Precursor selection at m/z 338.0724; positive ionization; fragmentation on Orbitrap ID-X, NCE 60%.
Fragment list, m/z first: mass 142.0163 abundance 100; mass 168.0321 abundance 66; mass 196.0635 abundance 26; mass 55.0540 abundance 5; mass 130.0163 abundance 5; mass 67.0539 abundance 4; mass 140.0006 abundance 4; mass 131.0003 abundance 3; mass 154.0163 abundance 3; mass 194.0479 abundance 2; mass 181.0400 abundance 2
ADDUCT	[M+H]+
FORMULA	C15H16ClN3O2S
SMILES	O=S(=O)(c1ccccc1)C1CCN(c2ncc(Cl)cn2)CC1
